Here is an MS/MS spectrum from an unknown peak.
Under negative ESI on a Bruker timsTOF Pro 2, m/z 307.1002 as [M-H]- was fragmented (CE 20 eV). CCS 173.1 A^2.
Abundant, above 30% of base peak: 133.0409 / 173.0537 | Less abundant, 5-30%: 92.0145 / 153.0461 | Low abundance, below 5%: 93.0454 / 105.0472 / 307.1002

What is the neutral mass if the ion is [M-H]-? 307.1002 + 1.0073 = 308.1075 Da.
Mass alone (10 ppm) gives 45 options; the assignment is C14H14F2N4O2, error -3.3 ppm, RDBE 9.
Observed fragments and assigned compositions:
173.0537 C7H7F2N2O-, loss of C7H6N2O
133.0409 C7H5N2O-, loss of C7H8F2N2O
93.0454 C5H5N2-, loss of C9H8F2N2O2
92.0145 C5H2NO-, loss of C9H11F2N3O
Which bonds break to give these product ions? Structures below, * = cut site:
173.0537 *Nc1cccc(OCC(F)F)n1
133.0409 *C(=O)NCc1ccncc1
93.0454 *Nc1cccc(*)n1
92.0145 *Oc1cccc(*)n1
Our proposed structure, O=C(NCc1ccncc1)Nc1cccc(OCC(F)F)n1, matches the formula C14H14F2N4O2.
